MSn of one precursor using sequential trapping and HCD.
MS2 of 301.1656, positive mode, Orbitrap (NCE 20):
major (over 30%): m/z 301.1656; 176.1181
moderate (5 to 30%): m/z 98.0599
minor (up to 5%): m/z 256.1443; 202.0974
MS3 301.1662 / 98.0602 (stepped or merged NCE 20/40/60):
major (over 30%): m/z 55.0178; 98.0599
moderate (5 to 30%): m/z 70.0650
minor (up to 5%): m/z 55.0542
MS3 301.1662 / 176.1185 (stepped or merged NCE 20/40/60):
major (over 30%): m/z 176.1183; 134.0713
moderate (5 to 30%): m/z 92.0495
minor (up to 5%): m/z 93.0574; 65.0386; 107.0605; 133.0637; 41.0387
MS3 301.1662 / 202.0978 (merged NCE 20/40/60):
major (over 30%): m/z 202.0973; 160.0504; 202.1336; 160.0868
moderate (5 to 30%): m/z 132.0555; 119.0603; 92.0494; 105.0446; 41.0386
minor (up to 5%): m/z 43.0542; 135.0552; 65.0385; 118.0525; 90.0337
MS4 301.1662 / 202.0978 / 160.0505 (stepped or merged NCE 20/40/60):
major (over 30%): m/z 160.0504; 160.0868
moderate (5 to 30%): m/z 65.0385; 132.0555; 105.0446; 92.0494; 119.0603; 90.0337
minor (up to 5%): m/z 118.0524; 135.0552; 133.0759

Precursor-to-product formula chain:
C16H21N4O2+, minus C11H13N3O gives C5H8NO+
C16H21N4O2+, minus C6H7NO2 gives C10H14N3+
C16H21N4O2+, minus C5H9NO gives C11H12N3O+, minus C3H6 gives C8H6N3O+
Precursor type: [M+H]+. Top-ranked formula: C16H20N4O2. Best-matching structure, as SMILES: CCCn1c(NC(=O)C2CCCC(=O)N2)nc2ccccc21.
